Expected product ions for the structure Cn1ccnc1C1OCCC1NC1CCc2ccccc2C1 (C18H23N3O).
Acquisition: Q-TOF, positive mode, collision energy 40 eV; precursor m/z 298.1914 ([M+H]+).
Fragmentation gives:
91.055:15[C7H7+] 95.061:11[C5H7N2+] 97.077:2[C5H9N2+] 109.076:3[C6H9N2+] 113.071:6[C5H9N2O+] 116.063:4[C9H8+] 123.056:5[C6H7N2O+] 123.092:13[C7H11N2+] 129.071:10[C10H9+] 131.086:100[C10H11+] 138.103:3[C7H12N3+] 150.103:9[C8H12N3+] 151.087:12[C8H11N2O+] 184.113:4[C13H14N+] 186.129:6[C13H16N+]
